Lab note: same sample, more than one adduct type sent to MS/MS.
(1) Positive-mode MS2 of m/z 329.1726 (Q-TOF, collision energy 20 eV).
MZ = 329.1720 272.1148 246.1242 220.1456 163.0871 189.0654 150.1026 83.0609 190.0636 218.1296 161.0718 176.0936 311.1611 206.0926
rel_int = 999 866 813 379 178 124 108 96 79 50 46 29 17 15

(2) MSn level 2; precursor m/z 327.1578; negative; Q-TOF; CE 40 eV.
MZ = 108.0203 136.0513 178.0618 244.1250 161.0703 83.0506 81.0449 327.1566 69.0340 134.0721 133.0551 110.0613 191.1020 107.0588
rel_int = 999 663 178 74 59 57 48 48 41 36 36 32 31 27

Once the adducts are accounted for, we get 328.1653 from 329.1726 as [M+H]+; 328.1651 from 327.1578 as [M-H]-.
formula: C16H20N6O2
fragments: from the [M-H]- precursor, 244.1250 C12H14N5O-, 136.0513 C6H6N3O-, 108.0203 C4H2N3O-, 83.0506 C5H7O-, 81.0449 C4H5N2-
smiles: Cn1ccnc1C1C(C(=O)Nc2cn[nH]c2)CCC(=O)N1C1CC1
